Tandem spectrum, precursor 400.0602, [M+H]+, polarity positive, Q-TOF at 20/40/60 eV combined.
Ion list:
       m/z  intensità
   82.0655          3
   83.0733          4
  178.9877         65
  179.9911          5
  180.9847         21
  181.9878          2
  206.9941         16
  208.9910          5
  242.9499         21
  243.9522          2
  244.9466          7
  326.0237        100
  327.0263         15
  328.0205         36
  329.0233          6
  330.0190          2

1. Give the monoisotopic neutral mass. 399.0519
2. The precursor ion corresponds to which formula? C15H18ClF3NO4S+
3. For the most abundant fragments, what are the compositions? 242.9499 C7H3ClF3O2S+, 178.9877 C7H3ClF3+, 83.0733 C5H9N+
4. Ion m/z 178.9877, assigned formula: C7H3ClF3+
5. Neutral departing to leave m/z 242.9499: C8H15NO2
6. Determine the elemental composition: C15H17ClF3NO4S
7. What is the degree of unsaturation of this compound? 6
8. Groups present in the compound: ester, sulfonamide, benzene ring, piperidine, trifluoromethyl, aryl chloride
9. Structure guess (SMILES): CCOC(=O)C1CCCCN1S(=O)(=O)c1ccc(Cl)c(C(F)(F)F)c1
